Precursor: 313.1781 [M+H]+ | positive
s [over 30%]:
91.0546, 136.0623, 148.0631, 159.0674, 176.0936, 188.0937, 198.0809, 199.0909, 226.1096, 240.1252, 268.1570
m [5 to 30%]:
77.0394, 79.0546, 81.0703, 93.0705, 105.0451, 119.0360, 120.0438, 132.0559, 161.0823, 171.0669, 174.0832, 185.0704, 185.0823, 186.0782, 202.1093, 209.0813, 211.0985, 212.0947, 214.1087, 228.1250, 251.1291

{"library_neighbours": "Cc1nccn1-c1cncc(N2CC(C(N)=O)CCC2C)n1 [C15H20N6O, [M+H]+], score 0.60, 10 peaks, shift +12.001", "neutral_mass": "312.1699", "formula": "C16H20N6O", "fragments": "226.1096 C12H12N5+; 188.0937 C9H10N5+; 176.0936 C8H10N5+", "smiles": "NC(=O)C1C2CCCC2CN1c1ncnc2c1ncn2C1CC1", "instrument": "Bruker timsTOF Pro 2", "collision_energy": "60 eV", "ccs": "172.6"}
